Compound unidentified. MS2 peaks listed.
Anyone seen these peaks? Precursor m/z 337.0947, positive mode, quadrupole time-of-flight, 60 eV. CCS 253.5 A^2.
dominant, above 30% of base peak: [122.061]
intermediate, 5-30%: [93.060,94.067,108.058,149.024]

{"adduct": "[M+H]+", "neutral_mass": "336.0877", "precursor_ion": "C16H18ClN2O4+", "fragments": "149.024 C8H5O3+; 122.061 C7H8NO+", "formula": "C16H17ClN2O4", "rdbe": "9", "groups": "carboxylic acid, amide, methoxy, benzene ring, aryl chloride", "smiles": "COc1ccc(C(NC(=O)c2ccc(C)n2C)C(=O)O)cc1Cl"}
